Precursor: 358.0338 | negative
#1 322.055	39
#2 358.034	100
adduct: [M+Cl]-
neutral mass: 323.0650
formula: C15H17NO3S2
smiles: c12ccccc1cc(C(=O)NCC1(O)CSCCSC1)o2
instrument: Orbitrap ID-X
collision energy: 15% (normalized)
